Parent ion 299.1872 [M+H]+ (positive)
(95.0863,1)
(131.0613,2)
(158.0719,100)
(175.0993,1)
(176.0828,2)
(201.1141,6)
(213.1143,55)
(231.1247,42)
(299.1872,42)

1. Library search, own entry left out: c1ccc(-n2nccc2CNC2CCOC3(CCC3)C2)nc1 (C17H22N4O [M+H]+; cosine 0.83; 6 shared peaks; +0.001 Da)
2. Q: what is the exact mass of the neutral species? 298.1794
3. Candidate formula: C17H22N4O
4. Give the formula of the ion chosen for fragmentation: C17H23N4O+
5. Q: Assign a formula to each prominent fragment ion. 231.1247 C12H15N4O+; 213.1143 C12H13N4+; 201.1141 C11H13N4+; 158.0719 C9H8N3+
6. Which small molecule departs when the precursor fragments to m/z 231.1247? C5H8
7. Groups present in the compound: secondary amine, pyridine, pyrazole
8. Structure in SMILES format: c1ccc(-n2nccc2CNC2CCOC(C3CC3)C2)nc1
9. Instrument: Bruker timsTOF Pro 2
10. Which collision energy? 20 eV
11. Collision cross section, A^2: 171.4
